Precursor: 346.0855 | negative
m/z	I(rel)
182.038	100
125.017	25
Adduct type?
[M-H]-
State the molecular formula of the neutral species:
C18H18ClNO4
Which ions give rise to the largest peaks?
182.038 C9H9ClNO-; 125.017 C7H6Cl-
Output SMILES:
Cc1ccc(C(=O)N(C)Cc2ccc(OCC(=O)O)cc2)cc1Cl
Instrument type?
Bruker timsTOF Pro 2
Collision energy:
40 eV
CCS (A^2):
177.6
